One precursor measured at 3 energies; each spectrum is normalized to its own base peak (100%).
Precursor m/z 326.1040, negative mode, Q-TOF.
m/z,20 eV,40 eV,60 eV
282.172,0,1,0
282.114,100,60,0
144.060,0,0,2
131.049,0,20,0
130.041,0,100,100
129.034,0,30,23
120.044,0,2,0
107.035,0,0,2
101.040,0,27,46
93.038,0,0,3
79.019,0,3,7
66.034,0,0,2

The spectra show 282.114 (C17H16NO3-) as the strongest signal at low energy, with 130.041 (C9H6O-) taking its place at high energy.
1. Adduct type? [M-H]-
2. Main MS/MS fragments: 282.114 C17H16NO3-; 131.049 C9H7O-; 130.041 C9H6O-; 129.034 C9H5O-; 101.040 C8H5-
3. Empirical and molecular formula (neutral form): C18H17NO5
4. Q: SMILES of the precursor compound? O=C(O)c1cc2cc(CN3CCOC(c4ccco4)C3)ccc2o1
